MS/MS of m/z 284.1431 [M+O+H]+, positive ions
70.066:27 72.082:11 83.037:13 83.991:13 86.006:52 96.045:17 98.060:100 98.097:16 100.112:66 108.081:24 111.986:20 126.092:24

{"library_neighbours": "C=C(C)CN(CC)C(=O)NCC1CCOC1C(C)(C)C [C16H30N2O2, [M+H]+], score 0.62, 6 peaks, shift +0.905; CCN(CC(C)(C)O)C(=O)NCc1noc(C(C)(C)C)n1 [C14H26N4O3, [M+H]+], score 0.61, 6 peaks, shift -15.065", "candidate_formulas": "C13H21N3OS (+1.4 ppm), C11H23FNO3P (+3.6 ppm), C10H19F2N3O3 (+5.5 ppm), C13H18FN3O2 (+9.7 ppm); 14 CHNOPSFCl formulas within 10 ppm", "formula": "C13H21N3OS", "rdbe": "5", "smiles": "C(C)N(CC(=C)C)C(=O)Nc1sc(CC)nc1C", "instrument": "Bruker timsTOF Pro 2", "collision_energy": "60 eV", "ccs": "164.3"}
